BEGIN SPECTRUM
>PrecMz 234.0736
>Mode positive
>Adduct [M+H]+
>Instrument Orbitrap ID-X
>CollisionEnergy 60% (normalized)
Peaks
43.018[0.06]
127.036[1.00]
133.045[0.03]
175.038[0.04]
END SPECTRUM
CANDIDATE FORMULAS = C10H10F3NO2 (-0.2 ppm), C8H7N7O2 (+0.9 ppm), C5H11ClF3N5 (+3.5 ppm); 6 CHNOPSFCl formulas within 5 ppm
FORMULA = C10H10F3NO2
FRAGMENTS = 127.036 C7H5F2+, 43.018 C2H3O+
SMILES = NC(CC(=O)O)c1ccc(C(F)(F)F)cc1
